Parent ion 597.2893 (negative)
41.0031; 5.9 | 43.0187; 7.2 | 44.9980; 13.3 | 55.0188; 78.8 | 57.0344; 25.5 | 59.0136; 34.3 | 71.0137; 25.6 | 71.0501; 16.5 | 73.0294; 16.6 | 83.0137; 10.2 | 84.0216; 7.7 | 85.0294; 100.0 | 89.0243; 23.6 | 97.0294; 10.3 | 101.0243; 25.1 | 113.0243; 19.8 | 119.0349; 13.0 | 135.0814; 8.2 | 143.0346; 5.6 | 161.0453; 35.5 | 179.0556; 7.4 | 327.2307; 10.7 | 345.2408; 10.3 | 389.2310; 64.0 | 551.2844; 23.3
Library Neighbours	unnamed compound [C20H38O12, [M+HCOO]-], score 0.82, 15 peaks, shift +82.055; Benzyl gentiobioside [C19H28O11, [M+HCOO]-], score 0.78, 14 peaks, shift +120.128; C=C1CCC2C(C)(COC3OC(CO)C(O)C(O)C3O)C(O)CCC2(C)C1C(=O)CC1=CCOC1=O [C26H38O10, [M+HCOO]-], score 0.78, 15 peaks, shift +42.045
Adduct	[M+HCOO]-
Formula	C29H44O10
Fragments	389.2310 C23H33O5-; 161.0453 C6H9O5-; 85.0294 C4H5O2-; 59.0136 C2H3O2-; 55.0188 C3H3O-
Diagnostic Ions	113.0243 = hexuronic-acid or hexose ring fragment, 59.0136 = acetate or sugar cross-ring ion
Class	Lipids and lipid-like molecules > Steroids and steroid derivatives > Steroid lactones
Smiles	CC12CCC(OC3OC(CO)C(O)C(O)C3O)CC1(O)CCC1C2CCC2(C)C(C3=CC(=O)OC3)CCC12O
Main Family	Apocynaceae
Instrument	Orbitrap ID-X, MSn scans merged into one pseudo-MS2
Collision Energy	NCE 20/30/40/60 merged
